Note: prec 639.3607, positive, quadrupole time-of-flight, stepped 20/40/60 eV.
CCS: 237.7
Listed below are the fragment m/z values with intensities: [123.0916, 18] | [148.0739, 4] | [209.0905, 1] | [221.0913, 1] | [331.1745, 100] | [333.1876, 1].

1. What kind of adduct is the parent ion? [2M+Na]+
2. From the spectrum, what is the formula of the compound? C15H24N4O3
3. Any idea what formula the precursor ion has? C30H48N8NaO6+
4. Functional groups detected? carboxylic acid, urea, piperidine, pyrazole
5. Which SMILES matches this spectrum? c1(CC)nn(C)cc1CNC(=O)N1CC(C)CC(C(=O)O)C1
